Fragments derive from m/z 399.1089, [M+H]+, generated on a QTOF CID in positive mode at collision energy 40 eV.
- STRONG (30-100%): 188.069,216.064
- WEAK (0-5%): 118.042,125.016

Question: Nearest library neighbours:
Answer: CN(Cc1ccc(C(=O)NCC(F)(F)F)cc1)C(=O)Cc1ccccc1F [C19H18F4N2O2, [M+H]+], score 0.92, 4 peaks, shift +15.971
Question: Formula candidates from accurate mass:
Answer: C22H20ClFN2S (-0.9 ppm), C19H18ClF3N2O2 (+1.8 ppm), C14H21F2N2O7P (-9.6 ppm), C12H18N10O2S2 (-9.9 ppm); 200 CHNOPSFCl formulas within 10 ppm
Question: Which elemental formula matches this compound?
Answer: C19H18ClF3N2O2
Question: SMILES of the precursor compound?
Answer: CN(Cc1ccc(C(=O)NCC(F)(F)F)cc1)C(=O)Cc1ccc(Cl)cc1
